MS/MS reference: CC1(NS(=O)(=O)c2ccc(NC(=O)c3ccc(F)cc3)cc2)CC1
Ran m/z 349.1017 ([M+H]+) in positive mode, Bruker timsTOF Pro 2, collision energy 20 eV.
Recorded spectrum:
123.025 25 C7H4FO+
214.067 42 C13H9FNO+
216.083 13 C13H11FNO+
230.062 3
278.029 100 C13H9FNO3S+
349.102 39 C17H18FN2O3S+
CCS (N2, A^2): 188.9
